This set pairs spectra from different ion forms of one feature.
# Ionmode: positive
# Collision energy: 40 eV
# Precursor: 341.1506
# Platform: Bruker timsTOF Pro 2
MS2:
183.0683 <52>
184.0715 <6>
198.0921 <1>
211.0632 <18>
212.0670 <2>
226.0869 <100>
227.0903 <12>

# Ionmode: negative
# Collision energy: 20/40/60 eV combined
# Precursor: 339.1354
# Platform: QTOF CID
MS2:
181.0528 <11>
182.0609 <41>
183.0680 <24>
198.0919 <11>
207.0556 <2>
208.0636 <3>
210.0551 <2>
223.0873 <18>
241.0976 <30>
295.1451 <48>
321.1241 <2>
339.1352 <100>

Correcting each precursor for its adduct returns 340.1433 from 341.1506 as [M+H]+, 340.1427 from 339.1354 as [M-H]-.
Q: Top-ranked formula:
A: C19H20N2O4
Q: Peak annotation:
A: from the [M-H]- precursor, 295.1451 C18H19N2O2-; 241.0976 C14H13N2O2-; 223.0873 C14H11N2O-; 198.0919 C13H12NO-; 182.0609 C12H8NO-
Q: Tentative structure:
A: c1cc(Nc2ccccc2C(=O)N2CCC(C(=O)O)C2)cc(OC)c1
Q: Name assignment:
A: 1-{2-[(3-methoxyphenyl)amino]benzoyl}pyrrolidine-3-carboxylic acid
